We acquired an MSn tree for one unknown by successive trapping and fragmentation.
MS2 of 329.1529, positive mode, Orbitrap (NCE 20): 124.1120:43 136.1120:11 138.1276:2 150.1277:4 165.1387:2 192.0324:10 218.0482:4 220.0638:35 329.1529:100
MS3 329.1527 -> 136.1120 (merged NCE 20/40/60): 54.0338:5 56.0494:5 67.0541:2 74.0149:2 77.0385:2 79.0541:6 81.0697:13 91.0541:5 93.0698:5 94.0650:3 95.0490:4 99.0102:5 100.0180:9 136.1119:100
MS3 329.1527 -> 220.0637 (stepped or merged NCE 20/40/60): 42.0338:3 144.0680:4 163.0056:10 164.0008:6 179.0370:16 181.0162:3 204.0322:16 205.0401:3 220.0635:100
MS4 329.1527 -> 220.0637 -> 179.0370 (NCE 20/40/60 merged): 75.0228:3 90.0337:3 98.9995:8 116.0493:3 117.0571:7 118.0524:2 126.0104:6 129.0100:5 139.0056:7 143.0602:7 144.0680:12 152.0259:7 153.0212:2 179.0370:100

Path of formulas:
C18H22ClN4+ -(C9H8ClN3)-> C9H14N+
C18H22ClN4+ -(C7H11N)-> C11H11ClN3+ -(C2H3N)-> C9H8ClN2+
1. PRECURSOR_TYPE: [M+H]+
2. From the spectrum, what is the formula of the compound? C18H21ClN4
3. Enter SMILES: n1cc(N2CC(N3CC4CCCC4C3)C2)nc2ccc(Cl)cc12
